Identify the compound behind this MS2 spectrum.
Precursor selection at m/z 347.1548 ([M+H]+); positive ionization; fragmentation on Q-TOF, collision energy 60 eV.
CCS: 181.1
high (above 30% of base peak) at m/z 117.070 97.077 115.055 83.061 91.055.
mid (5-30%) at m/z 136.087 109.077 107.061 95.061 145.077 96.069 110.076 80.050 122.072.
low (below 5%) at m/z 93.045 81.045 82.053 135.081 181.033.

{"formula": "C17H22N4O2S", "groups": "secondary amine, sulfonamide, benzene ring, piperazine, imidazole", "smiles": "Cn1ccnc1C1CNCCN1S(=O)(=O)c1ccc2c(c1)CCC2"}
